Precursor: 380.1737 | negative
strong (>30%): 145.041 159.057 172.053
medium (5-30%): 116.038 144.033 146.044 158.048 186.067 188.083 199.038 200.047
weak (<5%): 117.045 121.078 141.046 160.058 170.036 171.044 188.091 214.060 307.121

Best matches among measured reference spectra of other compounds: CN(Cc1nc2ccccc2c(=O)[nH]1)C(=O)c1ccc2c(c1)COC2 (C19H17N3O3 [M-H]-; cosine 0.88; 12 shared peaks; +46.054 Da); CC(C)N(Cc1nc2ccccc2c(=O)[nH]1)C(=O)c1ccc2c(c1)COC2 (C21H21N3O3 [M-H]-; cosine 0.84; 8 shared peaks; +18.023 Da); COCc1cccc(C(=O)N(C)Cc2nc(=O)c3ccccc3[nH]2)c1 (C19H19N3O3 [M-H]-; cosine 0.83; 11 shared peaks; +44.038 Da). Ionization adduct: [M-H]-. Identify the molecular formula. C20H23N5O3. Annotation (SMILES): CC1Cc2c(nn(C)c2C(=O)N(C)Cc2nc3ccccc3c(=O)[nH]2)C(C)O1. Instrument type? Bruker timsTOF Pro 2. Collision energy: 60 eV. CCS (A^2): 196.1.
